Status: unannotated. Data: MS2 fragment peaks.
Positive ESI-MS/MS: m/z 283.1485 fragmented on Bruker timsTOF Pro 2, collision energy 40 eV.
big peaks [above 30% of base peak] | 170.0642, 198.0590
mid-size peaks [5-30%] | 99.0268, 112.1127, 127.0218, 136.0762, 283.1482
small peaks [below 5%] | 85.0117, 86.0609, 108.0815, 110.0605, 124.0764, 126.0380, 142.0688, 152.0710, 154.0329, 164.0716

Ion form [M+H]+; neutral M computed as 283.1485 - 1.0073 = 282.1412.
There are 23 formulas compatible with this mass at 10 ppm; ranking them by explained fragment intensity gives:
C14H22N2O2S +3.6 ppm, 99%
C9H23ClN6S +6.7 ppm, 92%
C7H19FN8OS +9.1 ppm, 55%
C12H16F2N6 +2.7 ppm, 48%
Discriminating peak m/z 86.0609: C14H22N2O2S explains as C4H8NO+; C9H23ClN6S has no candidate.
Selected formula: C14H22N2O2S (error +3.6 ppm, RDBE 5).
Proposed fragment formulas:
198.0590 C9H12NO2S+, loss of piperidine (C5H11N)
170.0642 C8H12NOS+, loss of C6H11NO
136.0762 C8H10NO+, loss of C6H13NOS
127.0218 C6H7OS+, loss of C8H16N2O
112.1127 C7H14N+, loss of C7H9NO2S
99.0268 C5H7S+, loss of C9H16N2O2
86.0609 C4H8NO+, loss of C10H15NOS
These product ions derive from O=C1CC2(CCSC2)C(=O)N1CCN1CCCCC1, molecular formula C14H22N2O2S.
